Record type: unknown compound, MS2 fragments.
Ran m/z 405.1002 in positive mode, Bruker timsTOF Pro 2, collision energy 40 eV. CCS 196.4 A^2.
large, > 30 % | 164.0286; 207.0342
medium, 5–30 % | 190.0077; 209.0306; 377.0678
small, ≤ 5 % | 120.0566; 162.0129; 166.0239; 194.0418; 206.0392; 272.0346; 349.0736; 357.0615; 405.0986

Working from [M+H]+: M = 405.1002 - 1.0073 = 404.0929 Da.
Taking C19H15F3N4OS from the 225 candidates at 10 ppm (+2.6 ppm error, RDBE 13).
Sub-formulas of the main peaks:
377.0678 C17H12F3N4OS+, loss of ethylene (C2H4)
357.0615 C17H11F2N4OS+, loss of C2H5F
349.0736 C16H12F3N4S+, loss of C3H4O
207.0342 C8H7N4OS+, loss of C11H9F3
190.0077 C8H4N3OS+, loss of C11H12F3N
Fragment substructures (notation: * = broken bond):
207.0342 *NC(=O)c1cnc(-c2ncccn2)s1
190.0077 *C(=O)c1cnc(-c2ncccn2)s1
Everything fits 2-(pyrimidin-2-yl)-N-{1-[3-(trifluoromethyl)phenyl]cyclobutyl}-1,3-thiazole-5-carboxamide, C19H15F3N4OS, SMILES O=C(NC1(c2cccc(C(F)(F)F)c2)CCC1)c1cnc(-c2ncccn2)s1.
